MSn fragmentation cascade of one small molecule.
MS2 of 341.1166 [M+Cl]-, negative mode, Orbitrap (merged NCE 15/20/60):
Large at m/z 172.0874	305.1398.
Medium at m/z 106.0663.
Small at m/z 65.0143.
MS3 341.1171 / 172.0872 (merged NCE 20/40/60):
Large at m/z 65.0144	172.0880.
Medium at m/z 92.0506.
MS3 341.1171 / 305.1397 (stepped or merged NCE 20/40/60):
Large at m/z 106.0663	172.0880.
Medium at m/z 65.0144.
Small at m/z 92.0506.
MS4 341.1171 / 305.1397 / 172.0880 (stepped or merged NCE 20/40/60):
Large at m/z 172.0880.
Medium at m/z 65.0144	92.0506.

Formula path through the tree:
C18H18ClN4O-, minus C8H8ClNO gives C10H10N3-
C18H18ClN4O-, minus ClH gives C18H17N4O-, minus C8H7NO gives C10H10N3-
Q: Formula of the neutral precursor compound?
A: C18H18N4O
Q: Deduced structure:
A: n1(-c2ccccc2)nc(C)cc1NC(=O)Nc1ccc(C)cc1
